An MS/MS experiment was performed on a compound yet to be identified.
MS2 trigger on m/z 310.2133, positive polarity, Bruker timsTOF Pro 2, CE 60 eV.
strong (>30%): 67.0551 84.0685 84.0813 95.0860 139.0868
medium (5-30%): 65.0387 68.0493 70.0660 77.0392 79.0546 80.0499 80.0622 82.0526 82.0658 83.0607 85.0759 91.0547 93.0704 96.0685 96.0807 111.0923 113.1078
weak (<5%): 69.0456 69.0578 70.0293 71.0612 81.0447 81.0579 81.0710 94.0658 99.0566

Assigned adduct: [M+H]+. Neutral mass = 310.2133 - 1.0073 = 309.2060 Da.
14 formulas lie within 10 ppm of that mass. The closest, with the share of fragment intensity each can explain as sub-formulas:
C9H27N9OS +0.3 ppm, 74%
C16H27N3O3 +2.5 ppm, 100%
C14H24FN7 -5.5 ppm, 100%
C10H28N7O2P +5.9 ppm, 74%
C9H24FN9O2 +7.5 ppm, 74%
The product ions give C16H27N3O3 and C14H24FN7 the same support; formula: C16H27N3O3 (+2.5 ppm, RDBE 5).
Main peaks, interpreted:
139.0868 C7H11N2O+, loss of C9H17NO2
95.0860 C7H11+, loss of C9H17N3O3
84.0813 C5H10N+, loss of C11H18N2O3
84.0685 C4H8N2+, loss of C12H20NO3
67.0551 C5H7+, loss of C11H21N3O3
Candidate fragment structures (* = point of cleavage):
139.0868 *N1CCN(C2CC2)C(=O)C1
95.0860 *CC1CCC(*)CC1
84.0813 *CCN(*)C1CC1
The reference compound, COCC1CCC(NC(=O)N2CCN(C3CC3)C(=O)C2)CC1, has the formula C16H27N3O3.
